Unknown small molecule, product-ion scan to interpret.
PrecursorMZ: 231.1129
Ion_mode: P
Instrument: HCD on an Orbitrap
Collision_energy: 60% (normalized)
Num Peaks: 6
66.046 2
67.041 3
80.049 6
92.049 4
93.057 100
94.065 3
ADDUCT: [M+H]+
PRECURSOR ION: C13H15N2O2+
FRAGMENTS: 93.057 C6H7N+; 92.049 C6H6N+; 80.049 C5H6N+
FORMULA: C13H14N2O2
SMILES: Cc1cc(C(=O)O)c(C)n1Cc1ccncc1
